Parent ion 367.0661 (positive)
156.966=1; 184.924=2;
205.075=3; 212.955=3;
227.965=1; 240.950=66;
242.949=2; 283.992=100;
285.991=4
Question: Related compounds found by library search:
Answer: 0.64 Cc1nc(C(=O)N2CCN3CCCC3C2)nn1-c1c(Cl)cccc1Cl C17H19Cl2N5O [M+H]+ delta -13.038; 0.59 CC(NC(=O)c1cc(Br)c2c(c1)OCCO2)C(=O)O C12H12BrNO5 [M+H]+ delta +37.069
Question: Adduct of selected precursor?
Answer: [M+H]+
Question: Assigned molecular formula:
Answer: C16H19BrN2O3
Question: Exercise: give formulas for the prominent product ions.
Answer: 283.992 C11H11BrNO3+; 240.950 C9H6BrO3+; 212.955 C8H6BrO2+
Question: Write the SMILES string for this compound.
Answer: O=C(NCCN1CC=CCC1)c1cc(Br)c2c(c1)OCCO2
Question: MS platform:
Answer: Bruker timsTOF Pro 2
Question: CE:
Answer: 40 eV
Question: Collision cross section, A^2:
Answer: 181.0
